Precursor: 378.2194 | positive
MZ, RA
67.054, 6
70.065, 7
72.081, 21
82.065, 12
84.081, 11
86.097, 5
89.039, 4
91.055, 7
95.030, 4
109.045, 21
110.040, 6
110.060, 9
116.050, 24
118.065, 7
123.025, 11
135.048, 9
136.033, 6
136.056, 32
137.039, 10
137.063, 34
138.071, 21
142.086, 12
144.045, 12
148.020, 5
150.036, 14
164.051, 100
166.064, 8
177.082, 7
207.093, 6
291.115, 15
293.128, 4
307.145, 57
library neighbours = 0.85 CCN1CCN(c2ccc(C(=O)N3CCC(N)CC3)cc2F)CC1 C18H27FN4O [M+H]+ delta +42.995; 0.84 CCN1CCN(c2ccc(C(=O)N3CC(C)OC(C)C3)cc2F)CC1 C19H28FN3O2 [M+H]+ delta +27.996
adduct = [M+H]+
formula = C20H28FN3O3
fragments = 307.145 C16H20FN2O3+; 164.051 C9H7FNO+; 137.063 C8H8FN+; 136.056 C8H7FN+; 116.050 C8H6N+
smiles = CCN1CCN(c2ccc(C(=O)N3CCC(C(=O)OC)CC3)cc2F)CC1
instrument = Bruker timsTOF Pro 2
collision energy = 60 eV
ccs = 207.7
